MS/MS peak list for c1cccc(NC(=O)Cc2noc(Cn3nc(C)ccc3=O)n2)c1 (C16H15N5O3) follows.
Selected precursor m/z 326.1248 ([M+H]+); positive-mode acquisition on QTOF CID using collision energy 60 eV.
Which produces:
peaks = [(66.034, 7), (68.049, 9), (77.038, 32, "C6H5+"), (79.041, 9), (80.049, 15), (93.045, 7, "C5H5N2+"), (94.065, 30, "C6H8N+"), (95.060, 50, "C5H7N2+"), (96.044, 13), (104.050, 9, "C7H6N+"), (105.045, 21, "C6H5N2+"), (106.053, 8, "C6H6N2+"), (111.056, 11, "C5H7N2O+"), (123.055, 100, "C6H7N2O+"), (135.056, 15), (148.063, 12)]
